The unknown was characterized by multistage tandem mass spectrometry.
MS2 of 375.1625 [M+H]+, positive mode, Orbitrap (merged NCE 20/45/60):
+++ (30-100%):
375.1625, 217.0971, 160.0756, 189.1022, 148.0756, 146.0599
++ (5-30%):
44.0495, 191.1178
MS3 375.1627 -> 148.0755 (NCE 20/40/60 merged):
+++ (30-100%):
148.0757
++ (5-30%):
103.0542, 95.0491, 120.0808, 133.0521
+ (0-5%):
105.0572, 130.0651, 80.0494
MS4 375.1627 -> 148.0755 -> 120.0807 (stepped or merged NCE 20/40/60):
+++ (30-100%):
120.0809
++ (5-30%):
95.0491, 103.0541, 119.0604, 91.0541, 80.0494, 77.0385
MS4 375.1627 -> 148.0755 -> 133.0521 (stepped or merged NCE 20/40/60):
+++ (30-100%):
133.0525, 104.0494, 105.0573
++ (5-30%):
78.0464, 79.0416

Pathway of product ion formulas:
C19H21F2N4O2+ -(C10H11F2N3O)-> C9H10NO+ -(CO)-> C8H10N+
C19H21F2N4O2+ -(C10H11F2N3O)-> C9H10NO+ -(CH3)-> C8H7NO+
1. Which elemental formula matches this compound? C19H20F2N4O2
2. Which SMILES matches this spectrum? CC(NC(=O)N1CC2CC(C1)c1cccc(=O)n1C2)c1c(F)cncc1F
